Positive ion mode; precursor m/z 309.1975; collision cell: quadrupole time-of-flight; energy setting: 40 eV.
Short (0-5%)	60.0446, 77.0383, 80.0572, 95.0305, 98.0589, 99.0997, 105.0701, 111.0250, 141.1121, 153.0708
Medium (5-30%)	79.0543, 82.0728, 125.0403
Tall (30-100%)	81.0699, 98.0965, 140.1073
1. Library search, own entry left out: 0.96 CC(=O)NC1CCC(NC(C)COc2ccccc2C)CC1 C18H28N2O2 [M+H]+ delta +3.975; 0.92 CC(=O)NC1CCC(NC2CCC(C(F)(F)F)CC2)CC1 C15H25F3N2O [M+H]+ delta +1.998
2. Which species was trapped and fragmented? [M+H]+
3. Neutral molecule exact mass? 308.1900
4. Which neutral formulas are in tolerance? C17H25FN2O2 (+0.7 ppm), C15H24F4N2 (+8.6 ppm), C13H21FN8 (+9.4 ppm); 15 CHNOPSFCl formulas within 10 ppm
5. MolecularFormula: C17H25FN2O2
6. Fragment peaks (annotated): 140.1073 C8H14NO+, 125.0403 C7H6FO+, 98.0965 C6H12N+, 81.0699 C6H9+, 79.0543 C6H7+
7. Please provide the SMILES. CC(=O)NC1CCC(NC(C)COc2ccc(F)cc2)CC1
